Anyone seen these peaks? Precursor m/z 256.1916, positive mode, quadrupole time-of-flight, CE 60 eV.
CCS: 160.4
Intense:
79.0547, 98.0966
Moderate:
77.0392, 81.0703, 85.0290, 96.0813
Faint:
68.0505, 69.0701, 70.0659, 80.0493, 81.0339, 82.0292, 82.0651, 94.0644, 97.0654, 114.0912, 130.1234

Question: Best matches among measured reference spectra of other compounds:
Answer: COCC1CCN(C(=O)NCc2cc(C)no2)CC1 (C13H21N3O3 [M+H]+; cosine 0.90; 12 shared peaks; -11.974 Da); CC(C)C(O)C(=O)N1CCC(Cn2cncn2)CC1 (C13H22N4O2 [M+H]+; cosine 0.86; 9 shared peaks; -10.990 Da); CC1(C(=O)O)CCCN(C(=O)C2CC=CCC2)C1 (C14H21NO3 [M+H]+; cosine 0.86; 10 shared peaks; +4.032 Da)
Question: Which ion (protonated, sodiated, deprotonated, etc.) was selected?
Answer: [M+H]+
Question: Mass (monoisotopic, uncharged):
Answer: 255.1834
Question: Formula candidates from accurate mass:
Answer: C14H25NO3 (+3.4 ppm), C12H22FN5 (-6.3 ppm), C7H22FN7O2 (+9.5 ppm)
Question: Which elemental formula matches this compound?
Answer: C14H25NO3
Question: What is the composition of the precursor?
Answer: C14H26NO3+
Question: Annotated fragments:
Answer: 98.0966 C6H12N+; 96.0813 C6H10N+; 81.0703 C6H9+; 79.0547 C6H7+; 77.0392 C6H5+
Question: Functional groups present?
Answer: amide; methoxy; piperidine
Question: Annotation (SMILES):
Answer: C(CC1CCCO1)C(=O)N1CCC(COC)CC1
